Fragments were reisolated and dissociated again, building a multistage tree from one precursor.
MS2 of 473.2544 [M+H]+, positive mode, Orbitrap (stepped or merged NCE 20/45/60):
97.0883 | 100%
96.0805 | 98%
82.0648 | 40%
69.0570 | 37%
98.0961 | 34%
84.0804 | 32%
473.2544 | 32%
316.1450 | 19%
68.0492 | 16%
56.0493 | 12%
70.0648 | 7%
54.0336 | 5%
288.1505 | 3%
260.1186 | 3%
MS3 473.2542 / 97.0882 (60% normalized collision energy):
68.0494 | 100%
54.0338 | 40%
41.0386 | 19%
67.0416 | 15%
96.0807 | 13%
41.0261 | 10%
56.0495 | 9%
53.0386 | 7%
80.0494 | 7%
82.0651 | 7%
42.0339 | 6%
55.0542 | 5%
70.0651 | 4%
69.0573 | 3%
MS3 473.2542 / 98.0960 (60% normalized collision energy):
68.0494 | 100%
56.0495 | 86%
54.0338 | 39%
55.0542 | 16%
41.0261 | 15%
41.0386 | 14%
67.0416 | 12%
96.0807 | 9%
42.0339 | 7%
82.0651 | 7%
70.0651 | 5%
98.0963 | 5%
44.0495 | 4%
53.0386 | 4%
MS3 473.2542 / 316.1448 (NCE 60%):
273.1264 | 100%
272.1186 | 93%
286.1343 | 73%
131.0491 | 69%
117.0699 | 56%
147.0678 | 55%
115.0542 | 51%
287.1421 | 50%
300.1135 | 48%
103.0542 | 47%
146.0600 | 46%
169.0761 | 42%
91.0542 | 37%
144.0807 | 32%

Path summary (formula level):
C28H33N4O3+, minus C22H22N3O3 gives C6H11N+
C28H33N4O3+, minus C22H21N3O3 gives C6H12N+
Give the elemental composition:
C28H32N4O3
What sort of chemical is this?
Benzenoids / Phenol ethers
Proposed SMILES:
C1=CCOCc2cc(ccc2OCCN2CCCC2)Nc2nccc(n2)-c2cccc(c2)COC1
Q: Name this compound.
Pacritinib
